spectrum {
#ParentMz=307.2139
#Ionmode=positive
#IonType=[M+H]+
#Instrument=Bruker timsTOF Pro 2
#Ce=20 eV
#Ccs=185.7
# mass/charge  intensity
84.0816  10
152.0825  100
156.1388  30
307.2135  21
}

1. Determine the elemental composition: C16H26N4O2
2. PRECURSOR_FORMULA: C16H27N4O2+
3. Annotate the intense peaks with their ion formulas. 156.1388 C9H18NO+; 152.0825 C7H10N3O+; 84.0816 C5H10N+
4. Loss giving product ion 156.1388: C7H9N3O
5. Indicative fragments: 84.0816 = tetrahydropyridinium (piperidine type)
6. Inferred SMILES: CCc1cc(NC(=O)N2CCC(OCC3CC3)CC2)n(C)n1
